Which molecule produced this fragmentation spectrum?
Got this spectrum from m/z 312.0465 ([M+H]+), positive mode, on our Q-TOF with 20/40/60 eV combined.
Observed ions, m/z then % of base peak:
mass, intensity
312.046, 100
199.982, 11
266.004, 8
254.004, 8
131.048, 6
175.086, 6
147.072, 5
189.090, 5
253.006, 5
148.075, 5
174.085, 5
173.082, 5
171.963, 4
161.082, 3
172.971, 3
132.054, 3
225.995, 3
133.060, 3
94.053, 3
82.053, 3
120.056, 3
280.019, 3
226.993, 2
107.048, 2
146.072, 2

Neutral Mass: 311.0382
Precursor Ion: C11H15BrN5O+
Fragments: 266.004 C9H9BrN5+; 254.004 C8H9BrN5+; 173.082 C9H9N4+; 172.971 C5H6BrN2+; 171.963 C5H5BrN2+
Formula: C11H14BrN5O
Rdbe: 7
Groups: methoxy, aniline nitrogen, pyrazole, pyrimidine, aryl bromide
Smiles: COCCn1cc(Nc2ncnc(C)c2Br)cn1
